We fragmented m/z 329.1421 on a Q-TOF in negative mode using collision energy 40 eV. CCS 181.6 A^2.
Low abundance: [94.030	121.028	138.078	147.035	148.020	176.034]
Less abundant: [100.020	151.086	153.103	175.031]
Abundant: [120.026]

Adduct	[M-H]-
Formula	C17H19FN4O2
Smiles	CN1CC2C(CCCN2C(=O)NCc2ccc(C#N)c(F)c2)C1=O
